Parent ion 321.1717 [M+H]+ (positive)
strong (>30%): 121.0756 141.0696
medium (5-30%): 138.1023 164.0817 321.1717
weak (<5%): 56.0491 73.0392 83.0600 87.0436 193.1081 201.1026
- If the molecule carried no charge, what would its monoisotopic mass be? 320.1637
- Chemical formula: C19H20N4O
- Parent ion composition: C19H21N4O+
- Suggested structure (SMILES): O=C(NCc1cccc2ccccc12)NC1CCn2nccc2C1
- Which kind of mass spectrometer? Orbitrap ID-X
- CE: NCE 30
